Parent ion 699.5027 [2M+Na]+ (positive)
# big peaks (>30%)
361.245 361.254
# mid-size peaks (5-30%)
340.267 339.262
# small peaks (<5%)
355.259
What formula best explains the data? C19H34N2O3. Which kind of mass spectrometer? Bruker timsTOF Pro 2. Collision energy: 20/40/60 eV combined. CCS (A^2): 266.7.
